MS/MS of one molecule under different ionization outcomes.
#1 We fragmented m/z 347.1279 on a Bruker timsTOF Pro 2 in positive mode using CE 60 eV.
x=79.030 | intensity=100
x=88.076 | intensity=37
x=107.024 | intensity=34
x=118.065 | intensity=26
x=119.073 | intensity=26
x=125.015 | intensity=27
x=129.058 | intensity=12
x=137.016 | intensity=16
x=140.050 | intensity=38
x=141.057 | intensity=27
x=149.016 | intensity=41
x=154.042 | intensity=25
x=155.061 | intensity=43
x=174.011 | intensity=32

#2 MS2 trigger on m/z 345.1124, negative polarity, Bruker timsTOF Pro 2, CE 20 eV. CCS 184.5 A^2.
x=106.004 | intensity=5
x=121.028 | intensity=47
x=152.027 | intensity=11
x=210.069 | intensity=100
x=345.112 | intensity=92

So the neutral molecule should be 346.1206 from 347.1279 as [M+H]+; 346.1197 from 345.1124 as [M-H]-.
Q: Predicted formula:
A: C17H19ClN4O2
Q: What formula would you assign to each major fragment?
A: from the [M+H]+ precursor, 149.016 C9H6Cl+; 125.015 C7H6Cl+; 107.024 C5H3N2O+; 88.076 C4H10NO+; 79.030 C4H3N2+
Q: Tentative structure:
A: Cc1nc(C#N)c(NCC(c2ccccc2Cl)N2CCOCC2)o1
